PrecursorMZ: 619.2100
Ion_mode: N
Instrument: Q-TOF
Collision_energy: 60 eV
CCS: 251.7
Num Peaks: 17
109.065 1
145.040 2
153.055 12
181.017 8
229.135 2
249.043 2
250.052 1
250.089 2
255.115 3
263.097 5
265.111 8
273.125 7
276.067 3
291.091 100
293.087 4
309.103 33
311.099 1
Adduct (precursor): [2M-H]-. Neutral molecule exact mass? 310.1084. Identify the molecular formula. C15H19ClN2O3. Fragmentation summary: 291.091 C15H16ClN2O2-; 265.111 C14H18ClN2O-; 181.017 C8H6ClN2O-; 153.055 C8H9O3-. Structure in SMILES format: CC(NC(=O)C1CCC(C(=O)O)CC1)c1ccc(Cl)cn1.
